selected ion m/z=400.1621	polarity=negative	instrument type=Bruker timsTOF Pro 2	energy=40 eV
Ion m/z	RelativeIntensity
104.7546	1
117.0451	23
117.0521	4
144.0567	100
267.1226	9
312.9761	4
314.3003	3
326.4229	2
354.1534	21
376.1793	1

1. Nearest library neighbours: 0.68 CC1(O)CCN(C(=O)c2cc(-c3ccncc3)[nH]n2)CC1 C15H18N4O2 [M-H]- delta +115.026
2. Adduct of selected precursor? [M+HCOO]-
3. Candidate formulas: C14H26FNO8 (-1.0 ppm), C12H22N9O2P (+1.4 ppm), C18H21N5O3 (-1.5 ppm); 48 CHNOPSFCl formulas within 10 ppm
4. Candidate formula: C18H21N5O3
5. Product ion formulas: 144.0567 C8H6N3-
6. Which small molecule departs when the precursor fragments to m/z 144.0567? C11H16N2O5
7. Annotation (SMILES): CNC(=O)C12CCOCC1CN(C(=O)c1ncn(-c3ccccc3)n1)C2
